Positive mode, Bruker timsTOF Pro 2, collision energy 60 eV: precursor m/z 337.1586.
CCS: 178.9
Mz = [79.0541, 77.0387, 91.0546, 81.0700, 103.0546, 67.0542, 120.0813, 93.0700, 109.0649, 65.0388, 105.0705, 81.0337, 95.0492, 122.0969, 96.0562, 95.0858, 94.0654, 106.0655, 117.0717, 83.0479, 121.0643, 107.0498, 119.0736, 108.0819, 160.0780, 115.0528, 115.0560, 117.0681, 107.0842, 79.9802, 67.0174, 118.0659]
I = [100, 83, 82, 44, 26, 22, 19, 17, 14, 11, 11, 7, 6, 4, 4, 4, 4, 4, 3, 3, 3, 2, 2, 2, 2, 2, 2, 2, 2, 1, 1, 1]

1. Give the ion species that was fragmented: [M+H]+
2. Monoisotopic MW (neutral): 336.1508
3. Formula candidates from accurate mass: C17H21F5O (+0.2 ppm), C17H24N2O3S (+1.7 ppm), C15H29O4PS (-3.3 ppm), C15H26FO5P (+3.4 ppm); 50 CHNOPSFCl formulas within 10 ppm
4. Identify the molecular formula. C17H24N2O3S
5. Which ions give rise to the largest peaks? 120.0813 C8H10N+, 103.0546 C8H7+, 93.0700 C7H9+, 91.0546 C7H7+, 81.0700 C6H9+, 79.0541 C6H7+, 77.0387 C6H5+, 67.0542 C5H7+
6. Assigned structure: c1cc(CCNC2C3CCOC3C23CCC3)ccc1S(N)(=O)=O
7. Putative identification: 4-[2-({4-oxaspiro[bicyclo[3.2.0]heptane-6,1'-cyclobutan]-7-yl}amino)ethyl]benzene-1-sulfonamide
